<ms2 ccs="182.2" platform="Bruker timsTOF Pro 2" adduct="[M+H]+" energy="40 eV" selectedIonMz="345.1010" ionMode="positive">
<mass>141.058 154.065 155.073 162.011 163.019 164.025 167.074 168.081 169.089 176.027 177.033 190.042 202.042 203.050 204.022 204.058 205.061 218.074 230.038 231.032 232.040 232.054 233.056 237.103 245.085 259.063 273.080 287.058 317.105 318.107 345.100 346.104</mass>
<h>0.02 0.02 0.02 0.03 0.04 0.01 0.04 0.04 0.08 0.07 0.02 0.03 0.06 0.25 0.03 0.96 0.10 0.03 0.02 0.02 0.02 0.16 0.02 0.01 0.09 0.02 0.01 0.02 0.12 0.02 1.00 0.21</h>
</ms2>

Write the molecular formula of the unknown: C18H17ClN2O3
Annotated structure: O=C(O)C1CCN(C(=O)c2cc(C3CC3)nc3ccc(Cl)cc23)C1
Structure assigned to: 1-(6-chloro-2-cyclopropylquinoline-4-carbonyl)pyrrolidine-3-carboxylic acid
